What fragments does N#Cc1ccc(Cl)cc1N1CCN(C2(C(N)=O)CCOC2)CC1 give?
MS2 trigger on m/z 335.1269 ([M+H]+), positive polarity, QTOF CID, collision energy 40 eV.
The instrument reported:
158.085;2 / 163.006;4 / 165.023;17 / 166.043;5 / 179.038;13 / 191.038;38 / 193.054;16 / 203.038;3 / 204.035;3 / 205.053;2 / 206.049;2 / 218.049;18 / 219.057;100 / 222.080;3 / 232.065;3 / 234.080;14 / 262.075;17 / 272.095;4 / 273.080;2 / 290.106;64
